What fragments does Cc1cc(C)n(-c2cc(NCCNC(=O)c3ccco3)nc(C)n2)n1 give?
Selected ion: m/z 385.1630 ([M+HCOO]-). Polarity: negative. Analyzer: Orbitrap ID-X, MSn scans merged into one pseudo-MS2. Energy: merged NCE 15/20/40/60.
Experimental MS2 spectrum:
41.9982:20 44.9978:45 202.1100:25 339.1574:100
